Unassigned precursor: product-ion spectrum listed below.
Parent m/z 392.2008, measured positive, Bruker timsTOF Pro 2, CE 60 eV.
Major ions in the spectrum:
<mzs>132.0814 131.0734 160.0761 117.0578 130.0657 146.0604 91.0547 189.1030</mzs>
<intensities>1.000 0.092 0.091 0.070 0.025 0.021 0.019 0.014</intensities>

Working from [M+H]+: M = 392.2008 - 1.0073 = 391.1935 Da.
75 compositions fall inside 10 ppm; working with C20H29N3O3S (+1.4 ppm; RDBE 8).
Assigned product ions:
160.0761 C10H10NO+, loss of C10H20N2O2S
132.0814 C9H10N+, loss of C11H20N2O3S
131.0734 C9H9N+, loss of C11H21N2O3S
117.0578 C8H7N+, loss of C12H23N2O3S
Possible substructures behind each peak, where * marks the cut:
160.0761 *C(=O)c1ccc2c(c1)N(C)CC2
132.0814 *c1ccc2c(c1)N(C)CC2
131.0734 *c1ccc2c(c1)N(C)CC2
117.0578 *c1ccc2c(c1)N(*)CC2
What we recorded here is N-cyclopentyl-1-(1-methyl-2,3-dihydro-1H-indole-6-carbonyl)piperidine-3-sulfonamide, with formula C20H29N3O3S and SMILES CN1CCc2ccc(C(=O)N3CCCC(S(=O)(=O)NC4CCCC4)C3)cc21.
